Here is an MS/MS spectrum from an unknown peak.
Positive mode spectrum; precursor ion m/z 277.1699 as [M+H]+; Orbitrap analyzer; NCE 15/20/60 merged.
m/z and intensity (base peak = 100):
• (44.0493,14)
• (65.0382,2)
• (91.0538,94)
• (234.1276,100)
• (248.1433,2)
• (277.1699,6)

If [M+H]+ is correct, the neutral compound is 277.1699 - 1.0073 = 276.1626 Da.
Mass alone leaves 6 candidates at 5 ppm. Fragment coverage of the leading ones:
C19H20N2 -0.1 ppm, 100%
C9H18F2N8 +1.4 ppm, 100%
C6H19F3N8O -2.8 ppm, 99%
Parsimony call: C19H20N2 (-0.1 ppm, RDBE 11) beats C9H18F2N8, which covers the fragments equally but needs more heteroatom kinds.
Breaking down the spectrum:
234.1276 C17H16N+, loss of C2H5N
91.0538 C7H7+, loss of C12H14N2; benzyl/tropylium
44.0493 C2H6N+, loss of C17H15N
Cleaved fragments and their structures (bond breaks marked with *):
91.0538 *Cc1ccccc1
Is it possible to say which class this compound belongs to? Organoheterocyclic compounds > Indoles and derivatives > N-alkylindoles
These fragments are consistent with Mebhydrolin, C19H20N2 (CN1CCc2c(c3ccccc3n2Cc2ccccc2)C1).
